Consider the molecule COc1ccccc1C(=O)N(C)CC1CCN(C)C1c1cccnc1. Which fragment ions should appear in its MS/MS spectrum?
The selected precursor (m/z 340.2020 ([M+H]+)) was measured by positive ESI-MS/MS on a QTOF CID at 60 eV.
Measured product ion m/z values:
77.0386 60 C6H5+
79.0544 7 C6H7+
80.0491 2 C5H6N+
92.0260 20
96.0811 10 C6H10N+
105.0341 4 C7H5O+
117.0573 3 C8H7N+
120.0209 5
135.0447 100 C8H7O2+
Ion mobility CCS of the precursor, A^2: 179.1
